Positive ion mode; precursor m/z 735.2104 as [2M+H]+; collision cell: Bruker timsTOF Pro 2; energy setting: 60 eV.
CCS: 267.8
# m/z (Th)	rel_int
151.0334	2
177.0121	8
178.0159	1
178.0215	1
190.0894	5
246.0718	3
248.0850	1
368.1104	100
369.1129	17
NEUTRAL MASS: 367.1024
FORMULA: C16H21N3O3S2
SMILES: CCCCS(=O)(=O)N1CCCC1C(=O)Nc1ccc2ncsc2c1
